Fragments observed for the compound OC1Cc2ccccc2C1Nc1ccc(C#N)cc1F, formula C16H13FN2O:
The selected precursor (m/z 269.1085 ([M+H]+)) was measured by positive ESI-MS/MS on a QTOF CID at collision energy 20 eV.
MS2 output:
Large: 133.0653 [C9H9O+], 137.0513 [C7H6FN2+], 269.1089 [C16H14FN2O+]
Small: 105.0700 [C8H9+], 115.0554
Ion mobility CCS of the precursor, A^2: 165.7
